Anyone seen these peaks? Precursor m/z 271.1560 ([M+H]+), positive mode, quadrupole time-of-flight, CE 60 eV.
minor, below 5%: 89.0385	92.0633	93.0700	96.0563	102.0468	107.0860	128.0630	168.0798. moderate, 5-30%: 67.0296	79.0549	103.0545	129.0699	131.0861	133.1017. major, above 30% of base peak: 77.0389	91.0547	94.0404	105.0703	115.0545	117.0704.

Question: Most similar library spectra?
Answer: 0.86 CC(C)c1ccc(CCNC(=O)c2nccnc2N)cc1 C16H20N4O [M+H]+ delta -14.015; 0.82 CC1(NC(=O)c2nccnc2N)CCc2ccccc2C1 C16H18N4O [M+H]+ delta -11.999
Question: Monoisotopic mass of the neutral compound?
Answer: 270.1481
Question: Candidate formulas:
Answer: C15H18N4O (+2.5 ppm), C9H20F2N4O3 (-6.0 ppm), C10H18F4N4 (+7.3 ppm), C14H22O5 (+7.4 ppm); 15 CHNOPSFCl formulas within 10 ppm
Question: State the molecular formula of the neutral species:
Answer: C15H18N4O
Question: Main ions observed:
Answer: 131.0861 C10H11+; 117.0704 C9H9+; 115.0545 C9H7+; 105.0703 C8H9+; 103.0545 C8H7+; 94.0404 C4H4N3+; 91.0547 C7H7+; 77.0389 C6H5+
Question: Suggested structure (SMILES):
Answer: Cc1cc(C)cc(CCNC(=O)c2nccnc2N)c1
